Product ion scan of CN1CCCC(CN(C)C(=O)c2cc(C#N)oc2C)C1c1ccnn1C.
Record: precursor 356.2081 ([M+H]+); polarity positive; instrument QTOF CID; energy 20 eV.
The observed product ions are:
m/z (Th) = 110.097, 134.025, 177.067, 192.150, 325.166, 356.209
INTENSITY = 21, 13, 9, 73, 63, 100
annotation = C7H12N+, C7H4NO2+, C9H9N2O2+, C11H18N3+, C18H21N4O2+, C19H26N5O2+
